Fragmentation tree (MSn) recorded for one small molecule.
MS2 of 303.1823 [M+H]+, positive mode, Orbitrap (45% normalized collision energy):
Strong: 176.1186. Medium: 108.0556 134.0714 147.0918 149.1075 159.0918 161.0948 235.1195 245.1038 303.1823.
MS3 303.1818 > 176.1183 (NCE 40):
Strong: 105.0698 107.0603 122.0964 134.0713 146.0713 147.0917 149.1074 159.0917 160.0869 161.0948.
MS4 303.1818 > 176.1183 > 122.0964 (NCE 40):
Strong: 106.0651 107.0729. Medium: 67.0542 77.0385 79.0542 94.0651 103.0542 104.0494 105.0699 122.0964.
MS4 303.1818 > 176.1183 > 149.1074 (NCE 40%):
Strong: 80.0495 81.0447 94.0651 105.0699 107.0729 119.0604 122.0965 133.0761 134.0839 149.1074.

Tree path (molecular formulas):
C16H23N4O2+ -(C6H9NO2)-> C10H14N3+ -(C2H2N2)-> C8H12N+
C16H23N4O2+ -(C6H9NO2)-> C10H14N3+ -(CHN)-> C9H13N2+
Question: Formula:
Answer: C16H22N4O2
Question: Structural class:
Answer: Carboxylic acids and derivatives / Amino acids, peptides, and analogues
Question: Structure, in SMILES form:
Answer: C=CC(C)(C)c1[nH]cnc1C=C1NC(=O)C(C(C)C)NC1=O
Question: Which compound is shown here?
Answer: Aurantiamine
Question: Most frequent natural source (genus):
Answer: Penicillium
